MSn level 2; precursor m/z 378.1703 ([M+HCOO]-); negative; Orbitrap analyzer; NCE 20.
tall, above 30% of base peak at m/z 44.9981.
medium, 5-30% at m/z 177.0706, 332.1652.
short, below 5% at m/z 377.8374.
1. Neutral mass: 333.1722
2. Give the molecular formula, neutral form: C14H27N3O4S
3. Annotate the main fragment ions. 332.1652 C14H26N3O4S-, 177.0706 C6H13N2O2S-
4. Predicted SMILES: CCS(=O)(=O)N1CCN(C(=O)NC2CCOC(C)(C)C2)CC1
